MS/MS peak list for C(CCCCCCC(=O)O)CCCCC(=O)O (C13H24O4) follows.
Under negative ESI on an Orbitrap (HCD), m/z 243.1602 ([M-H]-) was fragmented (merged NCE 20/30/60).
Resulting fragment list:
mass	Height	ion
181.1591	45	C12H21O-
225.1487	73	C13H21O3-
243.1589	100	C13H23O4-
